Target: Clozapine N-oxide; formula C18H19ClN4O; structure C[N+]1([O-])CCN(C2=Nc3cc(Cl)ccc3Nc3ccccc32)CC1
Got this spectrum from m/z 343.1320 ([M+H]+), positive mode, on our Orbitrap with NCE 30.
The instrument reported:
	(56.0495, 15)
	(58.0652, 12)
	(70.0651, 11)
	(82.0651, 17)
	(83.0603, 10)
	(85.0760, 26)
	(99.0916, 24)
	(181.0762, 13)
	(215.0374, 23)
	(227.0373, 26)
	(239.0372, 16)
	(243.0560, 100)
	(244.0639, 57)
	(245.0479, 16)
	(255.0684, 9)
	(256.0638, 93)
	(268.0640, 14)
	(270.0797, 8)
	(296.0952, 9)
	(299.1061, 22)
